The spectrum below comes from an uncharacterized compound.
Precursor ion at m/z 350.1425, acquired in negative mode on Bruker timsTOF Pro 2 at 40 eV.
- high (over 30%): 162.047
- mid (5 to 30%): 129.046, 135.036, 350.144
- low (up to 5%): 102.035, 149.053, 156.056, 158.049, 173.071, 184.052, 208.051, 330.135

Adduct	[M-H]-
Formula	C19H18FN5O
Smiles	CN1C(=O)CC(CNc2ncnc3cccc(F)c23)C1c1ccncc1
Name	(4S,5R)-4-{[(5-fluoroquinazolin-4-yl)amino]methyl}-1-methyl-5-(pyridin-4-yl)pyrrolidin-2-one
